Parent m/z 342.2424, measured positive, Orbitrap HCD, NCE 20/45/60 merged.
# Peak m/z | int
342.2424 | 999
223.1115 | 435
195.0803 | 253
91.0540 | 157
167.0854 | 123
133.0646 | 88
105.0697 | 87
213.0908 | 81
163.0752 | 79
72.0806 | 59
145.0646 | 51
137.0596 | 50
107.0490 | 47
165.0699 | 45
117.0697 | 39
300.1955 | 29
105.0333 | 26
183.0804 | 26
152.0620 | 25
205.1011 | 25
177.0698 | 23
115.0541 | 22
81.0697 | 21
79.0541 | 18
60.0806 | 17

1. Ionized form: [M+H]+
2. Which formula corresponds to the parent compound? C22H31NO2
3. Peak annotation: 223.1115 C16H15O+; 195.0803 C14H11O+; 91.0540 C7H7+
4. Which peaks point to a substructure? 107.0490 = hydroxybenzyl; 91.0540 = benzyl/tropylium
5. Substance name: Desfesoterodine
6. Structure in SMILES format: CC(C)N(CCC(c1ccccc1)c1cc(CO)ccc1O)C(C)C
